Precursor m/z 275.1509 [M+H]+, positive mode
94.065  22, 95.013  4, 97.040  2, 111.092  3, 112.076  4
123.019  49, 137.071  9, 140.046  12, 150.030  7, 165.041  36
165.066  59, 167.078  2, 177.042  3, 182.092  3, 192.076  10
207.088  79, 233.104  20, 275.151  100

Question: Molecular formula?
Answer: C14H18N4O2
Question: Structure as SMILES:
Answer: c1(C2CC2(C)C)noc(-c2ccc(=O)n(CCC)n2)n1
Question: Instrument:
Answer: Bruker timsTOF Pro 2
Question: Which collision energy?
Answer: 20 eV
Question: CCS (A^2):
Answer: 173.9
